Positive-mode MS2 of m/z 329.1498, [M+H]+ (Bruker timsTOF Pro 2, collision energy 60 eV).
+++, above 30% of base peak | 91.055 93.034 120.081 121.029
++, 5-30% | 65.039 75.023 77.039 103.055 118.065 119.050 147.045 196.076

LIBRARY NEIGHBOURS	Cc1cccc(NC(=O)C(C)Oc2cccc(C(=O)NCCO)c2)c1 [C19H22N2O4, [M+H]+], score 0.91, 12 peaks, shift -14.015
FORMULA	C18H20N2O4
SMILES	CC(Oc1cccc(C(=O)NCCO)c1)C(=O)Nc1ccccc1
